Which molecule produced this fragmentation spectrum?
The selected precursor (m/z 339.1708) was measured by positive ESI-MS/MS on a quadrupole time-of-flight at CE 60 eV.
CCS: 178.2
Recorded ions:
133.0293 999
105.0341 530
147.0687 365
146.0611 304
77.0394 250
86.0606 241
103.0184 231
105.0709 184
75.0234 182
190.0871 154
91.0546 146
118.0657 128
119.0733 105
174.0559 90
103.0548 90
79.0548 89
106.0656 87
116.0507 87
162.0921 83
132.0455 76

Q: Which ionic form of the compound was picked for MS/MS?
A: [M+H]+
Q: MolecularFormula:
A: C20H22N2O3
Q: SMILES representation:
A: CCN(C)C(=O)c1cccc(C(=O)N2CCOc3ccccc3C2)c1
Q: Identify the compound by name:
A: N-ethyl-N-methyl-3-(2,3,4,5-tetrahydro-1,4-benzoxazepine-4-carbonyl)benzamide
